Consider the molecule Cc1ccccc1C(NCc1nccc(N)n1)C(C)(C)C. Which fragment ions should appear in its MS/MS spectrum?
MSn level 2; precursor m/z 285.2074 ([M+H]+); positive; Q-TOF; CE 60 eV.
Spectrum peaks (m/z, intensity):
[
    77.039; 31 <C6H5+>
    79.055; 27 <C6H7+>
    81.045; 4 <C4H5N2+>
    91.055; 27 <C7H7+>
    93.070; 2 <C7H9+>
    96.056; 7 <C4H6N3+>
    103.055; 28 <C8H7+>
    105.070; 100 <C8H9+>
    108.056; 2 <C5H6N3+>
    115.055; 5 <C9H7+>
    117.070; 15 <C9H9+>
    119.086; 19 <C9H11+>
]
